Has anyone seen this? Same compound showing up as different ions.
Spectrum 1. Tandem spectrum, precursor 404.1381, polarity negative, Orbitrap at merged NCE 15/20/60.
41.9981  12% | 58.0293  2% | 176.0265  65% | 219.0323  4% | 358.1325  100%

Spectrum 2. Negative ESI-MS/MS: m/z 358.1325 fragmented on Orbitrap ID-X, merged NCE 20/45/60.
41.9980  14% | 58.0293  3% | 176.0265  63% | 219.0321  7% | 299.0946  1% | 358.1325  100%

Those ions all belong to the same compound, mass 359.1399 from 404.1381 as [M+HCOO]-; 359.1398 from 358.1325 as [M-H]-.
Question: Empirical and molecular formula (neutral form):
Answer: C19H22ClN3O2
Question: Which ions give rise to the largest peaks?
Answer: from the [M+HCOO]- precursor, 358.1325 C19H21ClN3O2-; 219.0323 C11H8ClN2O-; 176.0265 C10H7ClN-; 41.9981 CNO-
Question: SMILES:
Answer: C(C)(=O)NC1CCC(NC(=O)c2cc(-c3ccc(Cl)cc3)c[nH]2)CC1
